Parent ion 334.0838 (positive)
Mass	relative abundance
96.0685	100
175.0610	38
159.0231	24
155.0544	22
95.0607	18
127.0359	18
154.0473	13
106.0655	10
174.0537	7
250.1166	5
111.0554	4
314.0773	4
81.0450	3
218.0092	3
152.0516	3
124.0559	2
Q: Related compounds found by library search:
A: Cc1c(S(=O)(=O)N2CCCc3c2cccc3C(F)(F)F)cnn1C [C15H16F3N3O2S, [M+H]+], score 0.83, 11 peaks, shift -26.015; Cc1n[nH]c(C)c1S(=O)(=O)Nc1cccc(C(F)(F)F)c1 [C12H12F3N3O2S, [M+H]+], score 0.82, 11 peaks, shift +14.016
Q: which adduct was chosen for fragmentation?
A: [M+H]+
Q: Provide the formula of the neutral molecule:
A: C13H14F3N3O2S
Q: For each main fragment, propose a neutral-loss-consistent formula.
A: 314.0773 C13H14F2N3O2S+, 127.0359 C7H5F2+, 106.0655 C7H8N+, 96.0685 C5H8N2+, 95.0607 C5H7N2+
Q: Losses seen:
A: FH (hydrogen fluoride) to 314.0773
Q: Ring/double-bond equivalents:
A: 7
Q: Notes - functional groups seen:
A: aniline nitrogen; sulfonamide; benzene ring; pyrazole; trifluoromethyl
Q: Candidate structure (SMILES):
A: Cc1ccc(C(F)(F)F)cc1NS(=O)(=O)c1c(C)n[nH]c1C
Q: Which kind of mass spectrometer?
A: Bruker timsTOF Pro 2
Q: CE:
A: 40 eV
Q: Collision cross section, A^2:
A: 168.8
